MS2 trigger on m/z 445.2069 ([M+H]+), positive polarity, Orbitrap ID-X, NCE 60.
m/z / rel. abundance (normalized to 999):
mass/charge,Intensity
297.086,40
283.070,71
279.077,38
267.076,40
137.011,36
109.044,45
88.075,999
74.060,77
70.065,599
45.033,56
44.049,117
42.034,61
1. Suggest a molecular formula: C22H28N4O6
2. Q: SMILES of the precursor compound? O=C1c2c(O)ccc(O)c2C(=O)c2c(NCCNCCO)ccc(NCCNCCO)c21
3. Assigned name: mitoxantrone
